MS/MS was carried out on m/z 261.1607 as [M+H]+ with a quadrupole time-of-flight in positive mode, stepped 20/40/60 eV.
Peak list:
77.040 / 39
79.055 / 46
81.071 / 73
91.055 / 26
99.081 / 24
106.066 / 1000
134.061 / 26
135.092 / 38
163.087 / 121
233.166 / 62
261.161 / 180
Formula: C15H20N2O2
Smiles: C1C(=O)Nc2ccccc2CN1C1CCOC(C)C1
Name: rac-4-[(2R,4R)-2-methyloxan-4-yl]-2,3,4,5-tetrahydro-1H-1,4-benzodiazepin-2-one
